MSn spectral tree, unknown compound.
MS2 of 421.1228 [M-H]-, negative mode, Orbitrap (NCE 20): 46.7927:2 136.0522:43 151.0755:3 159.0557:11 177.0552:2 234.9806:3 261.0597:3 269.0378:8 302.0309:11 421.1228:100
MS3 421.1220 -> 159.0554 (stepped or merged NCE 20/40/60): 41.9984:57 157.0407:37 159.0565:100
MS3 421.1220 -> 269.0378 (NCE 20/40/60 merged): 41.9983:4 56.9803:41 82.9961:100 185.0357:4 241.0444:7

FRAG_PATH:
C23H21N2O4S- -(C14H14O3S)-> C9H7N2O-
C23H21N2O4S- -(C9H12O2)-> C14H9N2O2S-
Identify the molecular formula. C23H22N2O4S
Any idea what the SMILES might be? COc1ccc(CC(=O)Nc2ccc3c(c2)N(C(=O)c2cccs2)CC3)cc1OC
